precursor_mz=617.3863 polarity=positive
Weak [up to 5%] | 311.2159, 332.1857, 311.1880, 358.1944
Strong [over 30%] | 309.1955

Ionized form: [2M+H]+. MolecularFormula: C20H24N2O. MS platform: Bruker timsTOF Pro 2. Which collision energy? 20 eV. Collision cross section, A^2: 272.0.
